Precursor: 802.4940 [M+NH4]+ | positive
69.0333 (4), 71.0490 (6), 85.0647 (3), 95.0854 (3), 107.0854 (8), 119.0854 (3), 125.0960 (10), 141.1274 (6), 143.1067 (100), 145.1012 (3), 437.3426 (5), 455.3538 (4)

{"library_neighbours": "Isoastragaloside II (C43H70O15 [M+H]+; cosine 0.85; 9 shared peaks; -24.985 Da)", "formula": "C41H68O14", "fragments": "143.1067 C8H15O2+, 125.0960 C8H13O+, 107.0854 C8H11+", "rdbe": "8", "class": "Steroidal glycosides", "name": "Astragaloside III", "smiles": "CC(C)(O)C1CCC(C)(C2C(O)CC3(C)C4CC(O)C5C(C)(C)C(OC6OCC(O)C(O)C6OC6OC(CO)C(O)C(O)C6O)CCC56CC46CCC23C)O1", "reported_from": "Astragalus mongholicus, Astragalus membranaceus, Astragalus sieversianus, among others", "instrument": "Orbitrap ID-X", "collision_energy": "NCE 15/20/60 merged"}
